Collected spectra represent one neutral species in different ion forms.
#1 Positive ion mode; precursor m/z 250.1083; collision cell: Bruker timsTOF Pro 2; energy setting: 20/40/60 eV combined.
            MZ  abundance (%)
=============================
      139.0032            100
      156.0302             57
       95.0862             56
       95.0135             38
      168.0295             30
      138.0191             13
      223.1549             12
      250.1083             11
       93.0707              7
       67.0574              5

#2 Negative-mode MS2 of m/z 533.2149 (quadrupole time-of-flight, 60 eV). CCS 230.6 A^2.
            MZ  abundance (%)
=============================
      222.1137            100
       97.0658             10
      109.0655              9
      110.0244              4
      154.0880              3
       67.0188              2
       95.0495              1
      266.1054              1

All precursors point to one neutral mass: 267.1116 from 250.1083 as [M+H-H2O]+, 267.1111 from 533.2149 as [2M-H]-.
FORMULA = C13H17NO5
FRAGMENTS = from the [M+H-H2O]+ precursor, 168.0295 C7H6NO4+; 156.0302 C6H6NO4+; 139.0032 C6H3O4+; 95.0862 C7H11+; 95.0135 C5H3O2+
SMILES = c1(C(=O)O)ccc(C(=O)NCC2CCCCC2O)o1
